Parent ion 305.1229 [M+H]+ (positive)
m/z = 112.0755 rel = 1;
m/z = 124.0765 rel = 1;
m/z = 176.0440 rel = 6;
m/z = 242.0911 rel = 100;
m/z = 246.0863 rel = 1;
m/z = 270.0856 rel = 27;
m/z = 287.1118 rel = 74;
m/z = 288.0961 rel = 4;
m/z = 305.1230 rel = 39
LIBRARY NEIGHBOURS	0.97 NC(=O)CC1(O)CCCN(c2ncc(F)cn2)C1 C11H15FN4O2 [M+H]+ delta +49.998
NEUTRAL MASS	304.1147
CANDIDATE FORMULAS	C12H15F3N4O2 (+3.0 ppm), C9H22ClFN4O2S (+6.6 ppm), C11H17FN4O5 (-8.8 ppm); 41 CHNOPSFCl formulas within 10 ppm
FORMULA	C12H15F3N4O2
PRECURSOR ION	C12H16F3N4O2+
SMILES	NC(=O)CC1(O)CCCN(c2nccc(C(F)(F)F)n2)C1
INSTRUMENT	Bruker timsTOF Pro 2
COLLISION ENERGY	20 eV
